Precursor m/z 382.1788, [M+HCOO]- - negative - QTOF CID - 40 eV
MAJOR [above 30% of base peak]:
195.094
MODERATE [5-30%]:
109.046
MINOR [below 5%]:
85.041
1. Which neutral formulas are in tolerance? C10H24FN9OS (-0.8 ppm), C17H24FN3O3 (+1.3 ppm), C15H29FNO4P (-3.6 ppm), C11H25FN7O2P (+4.3 ppm); 28 CHNOPSFCl formulas within 10 ppm
2. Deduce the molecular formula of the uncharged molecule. C17H24FN3O3
3. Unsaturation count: 7
4. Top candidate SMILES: Cc1ccc(C(=O)NCCNC(=O)NC(C)C2CCCO2)cc1F
